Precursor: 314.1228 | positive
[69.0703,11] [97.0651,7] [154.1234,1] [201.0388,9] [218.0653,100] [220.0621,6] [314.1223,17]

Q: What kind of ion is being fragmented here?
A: [M+H]+
Q: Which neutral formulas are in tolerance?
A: C15H20FNO3S (+2.3 ppm), C16H13F2N5 (+5.2 ppm), C18H19NO2S (+6.0 ppm), C15H15N5O3 (-6.3 ppm), C10H15N7O5 (+6.6 ppm); 38 CHNOPSFCl formulas within 10 ppm
Q: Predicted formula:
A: C15H20FNO3S
Q: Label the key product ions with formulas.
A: 218.0653 C9H13FNO2S+; 201.0388 C9H10FO2S+; 69.0703 C5H9+
Q: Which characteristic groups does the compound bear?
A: amide; sulfone; benzene ring; aryl fluoride
Q: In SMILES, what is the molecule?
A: O=C(NCCCS(=O)(=O)c1ccccc1F)C1CCCC1
Q: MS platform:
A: Bruker timsTOF Pro 2
Q: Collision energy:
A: 20 eV
Q: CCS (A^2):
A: 169.9
